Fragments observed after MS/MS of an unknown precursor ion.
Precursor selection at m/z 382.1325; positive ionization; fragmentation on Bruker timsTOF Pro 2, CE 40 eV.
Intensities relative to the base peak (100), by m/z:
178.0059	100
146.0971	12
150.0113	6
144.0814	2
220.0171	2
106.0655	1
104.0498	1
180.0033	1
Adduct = [M+H]+
Formula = C21H20ClN3O2
Smiles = o1nc(-c2ccccc2Cl)c(C(=O)NC2CCN(c3ccccc3)C2)c1C
